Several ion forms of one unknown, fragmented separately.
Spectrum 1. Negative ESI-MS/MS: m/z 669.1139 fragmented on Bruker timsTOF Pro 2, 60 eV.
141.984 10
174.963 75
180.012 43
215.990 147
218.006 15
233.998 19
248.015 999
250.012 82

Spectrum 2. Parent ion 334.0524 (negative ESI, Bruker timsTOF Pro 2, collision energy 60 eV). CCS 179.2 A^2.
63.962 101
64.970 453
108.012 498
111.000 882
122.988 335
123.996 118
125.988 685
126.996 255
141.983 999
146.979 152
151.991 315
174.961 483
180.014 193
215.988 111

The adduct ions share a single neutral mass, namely 335.0606 from 669.1139 as [2M-H]-, 335.0597 from 334.0524 as [M-H]-.
What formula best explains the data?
C13H18ClNO5S
Product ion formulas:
from the [2M-H]- precursor, 248.015 C9H11ClNO3S-; 215.990 C8H7ClNO2S-; 180.012 C8H6NO2S-; 174.963 C6H4ClO2S-
Identify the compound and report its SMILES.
CCN(CC(C)C(=O)O)S(=O)(=O)c1ccc(Cl)cc1OC
